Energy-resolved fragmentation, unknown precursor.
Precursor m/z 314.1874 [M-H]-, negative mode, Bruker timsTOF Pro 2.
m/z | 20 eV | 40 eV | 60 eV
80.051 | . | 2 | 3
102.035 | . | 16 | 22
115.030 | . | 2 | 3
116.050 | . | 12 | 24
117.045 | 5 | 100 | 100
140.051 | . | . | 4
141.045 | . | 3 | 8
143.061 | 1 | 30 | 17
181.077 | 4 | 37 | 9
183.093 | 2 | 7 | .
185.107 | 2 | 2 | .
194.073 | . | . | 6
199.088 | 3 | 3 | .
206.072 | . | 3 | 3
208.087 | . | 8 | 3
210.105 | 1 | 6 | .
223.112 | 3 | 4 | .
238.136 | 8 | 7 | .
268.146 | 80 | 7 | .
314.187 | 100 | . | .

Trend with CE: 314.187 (C18H24N3O2-) dominant early, 117.045 (C7H5N2-) dominant late.
fragments	268.146 C16H18N3O-, 181.077 C12H9N2-, 143.061 C9H7N2-, 117.045 C7H5N2-, 116.050 C8H6N-, 102.035 C7H4N-
formula	C18H25N3O2
smiles	CCOC1CC(CNc2ccc(C#N)cc2)(N2CCOCC2)C1
